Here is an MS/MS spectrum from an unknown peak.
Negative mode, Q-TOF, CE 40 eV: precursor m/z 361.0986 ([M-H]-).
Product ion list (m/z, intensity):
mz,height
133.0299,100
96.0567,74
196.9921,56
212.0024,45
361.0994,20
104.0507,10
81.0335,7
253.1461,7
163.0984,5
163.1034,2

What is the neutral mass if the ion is [M-H]-? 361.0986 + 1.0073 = 362.1059 Da.
Accurate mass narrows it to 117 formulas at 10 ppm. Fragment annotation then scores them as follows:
C13H19FN4O5S -0.4 ppm, 100%
C14H23N2O5PS -1.8 ppm, 100%
C16H18N4O4S +2.8 ppm, 100%
Tie-break: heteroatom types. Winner C16H18N4O4S (+2.8 ppm, RDBE 10); runner-up C13H19FN4O5S needs more element kinds.
Can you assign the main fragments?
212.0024 C8H6NO4S-, loss of C8H11N3
196.9921 C8H5O4S-, loss of C8H12N4
163.0984 C8H11N4-, loss of C8H6O4S
133.0299 C8H5O2-, loss of C8H12N4O2S
96.0567 C4H6N3-, loss of C12H11NO4S
Fragment-to-structure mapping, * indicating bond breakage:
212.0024 *NS(=O)(=O)c1ccc2c(c1)C(=O)OC2
196.9921 *S(=O)(=O)c1ccc2c(c1)C(=O)OC2
163.0984 *NC1CCCn2nc(CC)nc21
133.0299 *c1ccc2c(c1)C(=O)OC2
This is N-{2-ethyl-5H,6H,7H,8H-[1,2,4]triazolo[1,5-a]pyridin-8-yl}-3-oxo-1,3-dihydro-2-benzofuran-5-sulfonamide (C16H18N4O4S): CCc1nc2n(n1)CCCC2NS(=O)(=O)c1ccc2c(c1)C(=O)OC2
